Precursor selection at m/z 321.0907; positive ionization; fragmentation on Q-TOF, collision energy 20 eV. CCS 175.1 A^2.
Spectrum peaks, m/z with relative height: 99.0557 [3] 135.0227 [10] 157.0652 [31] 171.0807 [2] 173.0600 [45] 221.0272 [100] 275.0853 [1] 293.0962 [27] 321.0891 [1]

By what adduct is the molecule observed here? [M+H]+. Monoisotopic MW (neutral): 320.0831. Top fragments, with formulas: 293.0962 C14H17N2O3S+, 221.0272 C11H9O3S+, 157.0652 C11H9O+. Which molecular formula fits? C15H16N2O4S. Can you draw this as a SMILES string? COc1ccc(S(=O)(=O)N2CCNC(=O)C2)c2ccccc12. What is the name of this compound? 4-[(4-methoxynaphthalen-1-yl)sulfonyl]piperazin-2-one.
